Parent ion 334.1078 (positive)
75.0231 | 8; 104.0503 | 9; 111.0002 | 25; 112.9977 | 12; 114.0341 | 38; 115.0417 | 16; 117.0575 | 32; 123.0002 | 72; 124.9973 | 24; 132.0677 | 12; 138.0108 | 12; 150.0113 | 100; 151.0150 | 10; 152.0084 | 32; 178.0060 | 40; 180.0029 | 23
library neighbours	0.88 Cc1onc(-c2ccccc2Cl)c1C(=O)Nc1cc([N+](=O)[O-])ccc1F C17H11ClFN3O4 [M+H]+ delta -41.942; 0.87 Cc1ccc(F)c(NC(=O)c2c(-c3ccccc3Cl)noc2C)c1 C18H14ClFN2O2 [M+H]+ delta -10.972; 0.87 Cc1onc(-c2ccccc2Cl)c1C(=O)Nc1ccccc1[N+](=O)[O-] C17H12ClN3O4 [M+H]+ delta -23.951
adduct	[M+H]+
formula	C15H16ClN5O2
fragments	111.0002 C6H4Cl+, 75.0231 C6H3+
groups	amide; lactam; benzene ring; aryl chloride
smiles	CC1NC(=O)CCC1NC(=O)c1cn(-c2ccccc2Cl)nn1
name	1-(2-chlorophenyl)-N-(2-methyl-6-oxopiperidin-3-yl)-1H-1,2,3-triazole-4-carboxamide
instrument	Bruker timsTOF Pro 2
collision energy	60 eV
ccs	184.3
